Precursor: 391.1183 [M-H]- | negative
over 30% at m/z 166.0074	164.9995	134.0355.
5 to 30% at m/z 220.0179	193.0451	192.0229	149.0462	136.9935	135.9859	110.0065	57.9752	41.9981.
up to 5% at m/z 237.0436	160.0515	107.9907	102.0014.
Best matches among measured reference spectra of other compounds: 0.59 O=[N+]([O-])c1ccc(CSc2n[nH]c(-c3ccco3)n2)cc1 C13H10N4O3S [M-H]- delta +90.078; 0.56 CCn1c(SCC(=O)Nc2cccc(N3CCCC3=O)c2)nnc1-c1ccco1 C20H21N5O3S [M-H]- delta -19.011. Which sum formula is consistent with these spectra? C16H20N6O4S. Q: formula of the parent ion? C16H19N6O4S-. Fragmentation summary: 192.0229 C8H6N3OS-, 166.0074 C6H4N3OS-, 134.0355 C6H4N3O-. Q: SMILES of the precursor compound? CC(Sc1nnc(-c2ccco2)n1CCC(N)=O)C(=O)NC(=O)NC1CC1. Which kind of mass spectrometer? Orbitrap ID-X. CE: NCE 60%.
